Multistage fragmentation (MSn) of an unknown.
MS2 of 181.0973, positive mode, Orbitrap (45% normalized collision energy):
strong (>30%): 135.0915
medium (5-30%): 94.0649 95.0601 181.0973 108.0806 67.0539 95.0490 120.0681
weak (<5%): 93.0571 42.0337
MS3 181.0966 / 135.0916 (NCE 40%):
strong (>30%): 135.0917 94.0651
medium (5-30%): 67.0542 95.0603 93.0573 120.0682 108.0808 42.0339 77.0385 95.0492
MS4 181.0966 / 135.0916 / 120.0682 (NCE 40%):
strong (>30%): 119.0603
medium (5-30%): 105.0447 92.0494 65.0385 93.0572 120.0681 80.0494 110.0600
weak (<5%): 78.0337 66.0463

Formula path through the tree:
C9H13N2O2+, minus CH2O2 gives C8H11N2+, minus CH3 gives C7H8N2+
Which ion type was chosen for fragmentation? [M+H]+. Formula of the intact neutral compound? C9H12N2O2. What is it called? 1-methyl-4,5,6,7-tetrahydro-1H-indazole-6-carboxylic acid. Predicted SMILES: Cn1ncc2c1CC(C(=O)O)CC2.
